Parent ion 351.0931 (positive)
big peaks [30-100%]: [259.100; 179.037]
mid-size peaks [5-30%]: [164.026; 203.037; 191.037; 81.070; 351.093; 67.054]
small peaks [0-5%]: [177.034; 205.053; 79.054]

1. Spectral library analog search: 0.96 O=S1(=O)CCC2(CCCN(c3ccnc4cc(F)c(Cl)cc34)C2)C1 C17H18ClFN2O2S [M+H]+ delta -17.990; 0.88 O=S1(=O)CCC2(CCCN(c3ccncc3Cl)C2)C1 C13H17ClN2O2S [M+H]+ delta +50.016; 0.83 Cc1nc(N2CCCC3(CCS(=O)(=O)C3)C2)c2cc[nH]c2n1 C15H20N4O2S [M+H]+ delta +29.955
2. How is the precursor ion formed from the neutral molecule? [M+H]+
3. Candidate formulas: C8H21ClFN6O2PS (+0.4 ppm), C10H19FO12 (-0.7 ppm), C17H19ClN2O2S (+0.7 ppm), C25H15Cl (-1.2 ppm), C10H22Cl2FN4O2P (+4.8 ppm); 57 CHNOPSFCl formulas within 5 ppm
4. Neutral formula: C17H19ClN2O2S
5. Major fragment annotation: 259.100 C15H16ClN2+, 203.037 C11H8ClN2+, 191.037 C10H8ClN2+, 179.037 C9H8ClN2+, 164.026 C9H7ClN+, 81.070 C6H9+, 67.054 C5H7+
6. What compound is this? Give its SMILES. O=S1(=O)CCC2(CCCN(c3ccnc4cc(Cl)ccc34)C2)C1
7. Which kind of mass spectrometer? Orbitrap ID-X
8. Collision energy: NCE 60
